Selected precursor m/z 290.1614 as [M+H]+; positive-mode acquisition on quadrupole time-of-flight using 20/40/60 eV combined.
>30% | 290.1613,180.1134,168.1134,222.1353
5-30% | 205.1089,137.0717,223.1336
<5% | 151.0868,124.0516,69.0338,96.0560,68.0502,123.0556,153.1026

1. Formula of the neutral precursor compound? C14H19N5O2
2. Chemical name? N-{1-[(5-cyclopropyl-1,2,4-oxadiazol-3-yl)methyl]-1H-pyrazol-4-yl}-2,2-dimethylpropanamide
3. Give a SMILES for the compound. CC(C)(C)C(=O)Nc1cnn(Cc2noc(C3CC3)n2)c1
